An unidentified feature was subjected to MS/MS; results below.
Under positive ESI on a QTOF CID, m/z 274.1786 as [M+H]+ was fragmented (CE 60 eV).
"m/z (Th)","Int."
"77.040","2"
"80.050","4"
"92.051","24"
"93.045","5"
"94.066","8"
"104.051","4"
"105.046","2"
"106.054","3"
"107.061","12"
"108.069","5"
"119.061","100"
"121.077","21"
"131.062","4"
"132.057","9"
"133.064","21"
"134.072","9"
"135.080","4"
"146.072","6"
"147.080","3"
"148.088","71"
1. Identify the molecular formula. C13H19N7
2. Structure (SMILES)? CCCCn1nnnc1CN1CCc2cncnc2C1
